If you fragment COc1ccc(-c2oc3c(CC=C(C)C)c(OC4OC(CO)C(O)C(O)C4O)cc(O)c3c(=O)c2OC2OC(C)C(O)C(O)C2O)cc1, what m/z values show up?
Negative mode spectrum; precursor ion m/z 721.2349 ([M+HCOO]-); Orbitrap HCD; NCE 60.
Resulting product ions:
peak_mz	367.117	352.094	351.086	323.091	309.039	297.039	281.044	217.050
RA	93	64	62	38	100	88	21	11
